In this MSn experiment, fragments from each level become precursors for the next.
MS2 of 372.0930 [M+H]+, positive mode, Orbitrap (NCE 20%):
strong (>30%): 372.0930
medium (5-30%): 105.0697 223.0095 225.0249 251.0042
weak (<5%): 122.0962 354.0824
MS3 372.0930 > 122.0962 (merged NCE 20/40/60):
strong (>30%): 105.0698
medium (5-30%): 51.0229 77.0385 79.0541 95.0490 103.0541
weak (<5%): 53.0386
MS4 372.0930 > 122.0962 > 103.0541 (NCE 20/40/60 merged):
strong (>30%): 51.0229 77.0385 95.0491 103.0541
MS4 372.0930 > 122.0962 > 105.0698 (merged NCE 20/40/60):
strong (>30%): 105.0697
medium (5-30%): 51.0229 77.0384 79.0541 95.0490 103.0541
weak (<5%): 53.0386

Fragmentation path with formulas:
C19H19ClN3OS+ -(C11H7ClN2OS)-> C8H12N+ -(H5N)-> C8H7+
C19H19ClN3OS+ -(C11H7ClN2OS)-> C8H12N+ -(H3N)-> C8H9+
{"formula": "C19H18ClN3OS", "smiles": "c1(Cl)cccc(Nc2nc(CC(=O)NCCc3ccccc3)cs2)c1"}
